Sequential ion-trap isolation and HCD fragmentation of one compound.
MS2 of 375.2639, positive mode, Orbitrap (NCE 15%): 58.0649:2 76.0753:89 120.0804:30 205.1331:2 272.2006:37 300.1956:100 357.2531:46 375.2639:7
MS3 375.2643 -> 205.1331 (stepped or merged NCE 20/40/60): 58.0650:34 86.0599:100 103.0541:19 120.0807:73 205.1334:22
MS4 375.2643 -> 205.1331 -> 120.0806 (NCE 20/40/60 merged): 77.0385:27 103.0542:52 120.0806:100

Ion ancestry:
C22H35N2O3+ -(C10H18O2)-> C12H17N2O+ -(C4H7NO)-> C8H10N+
adduct: [M+H]+
formula: C22H34N2O3
smiles: CC(CO)NC(=O)C(Cc1ccccc1)NC(=O)C1CCC(C(C)C)CC1
